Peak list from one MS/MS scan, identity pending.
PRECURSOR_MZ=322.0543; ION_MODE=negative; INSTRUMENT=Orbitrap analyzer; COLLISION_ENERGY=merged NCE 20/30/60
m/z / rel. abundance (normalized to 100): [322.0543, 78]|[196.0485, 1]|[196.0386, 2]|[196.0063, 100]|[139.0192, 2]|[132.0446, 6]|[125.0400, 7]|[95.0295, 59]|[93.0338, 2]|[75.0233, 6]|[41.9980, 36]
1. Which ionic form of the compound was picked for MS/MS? [M-H]-
2. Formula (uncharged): C15H14FNO4S
3. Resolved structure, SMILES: Cc1ccc(S(=O)(=O)NC(=O)OCc2ccccc2F)cc1
